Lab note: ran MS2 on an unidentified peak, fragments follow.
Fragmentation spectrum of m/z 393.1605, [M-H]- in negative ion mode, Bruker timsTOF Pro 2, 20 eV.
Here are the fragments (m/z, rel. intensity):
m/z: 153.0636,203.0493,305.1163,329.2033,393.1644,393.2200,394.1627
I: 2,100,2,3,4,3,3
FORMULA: C18H26N4O4S
SMILES: CC(C)(C)c1ccncc1CNC(=O)N1CC2(C1)C(C(N)=O)CCS2(=O)=O
